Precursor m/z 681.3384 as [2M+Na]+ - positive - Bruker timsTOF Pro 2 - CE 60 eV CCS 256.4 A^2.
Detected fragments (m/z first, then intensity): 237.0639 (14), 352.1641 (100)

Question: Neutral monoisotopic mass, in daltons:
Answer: 329.1739
Question: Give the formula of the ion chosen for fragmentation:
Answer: C36H46N6NaO6+
Question: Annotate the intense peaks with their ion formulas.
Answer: 352.1641 C18H23N3NaO3+; 237.0639 C12H10N2NaO2+
Question: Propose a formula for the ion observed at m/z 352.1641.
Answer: C18H23N3NaO3+
Question: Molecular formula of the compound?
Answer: C18H23N3O3
Question: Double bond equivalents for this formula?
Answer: 9
Question: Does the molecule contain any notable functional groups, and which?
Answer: urea; benzene ring; morpholine
Question: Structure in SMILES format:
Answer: Cc1ccc(-c2nc(CNC(=O)N3CC(C)OC(C)C3)co2)cc1
